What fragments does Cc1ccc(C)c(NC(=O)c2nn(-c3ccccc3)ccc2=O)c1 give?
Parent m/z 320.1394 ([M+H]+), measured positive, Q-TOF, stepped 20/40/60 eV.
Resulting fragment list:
77.0390 60
89.0389 82
116.0501 321
130.0658 62
142.0537 264
146.0607 50
157.0768 111
171.0565 601
199.0511 187
274.1344 54
302.1294 999
320.1394 797
